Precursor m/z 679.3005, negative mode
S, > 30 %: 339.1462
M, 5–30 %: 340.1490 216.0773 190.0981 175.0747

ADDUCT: [2M-H]-
FORMULA: C18H20N4O3
FRAGMENTS: 339.1462 C18H19N4O3-; 216.0773 C11H10N3O2-; 190.0981 C10H12N3O-
SMILES: COc1cccc(NC(=O)Cc2c(C)nc3c(c2C)c(=O)[nH]n3C)c1
INSTRUMENT: Bruker timsTOF Pro 2
COLLISION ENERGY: 20/40/60 eV combined
CCS: 251.3
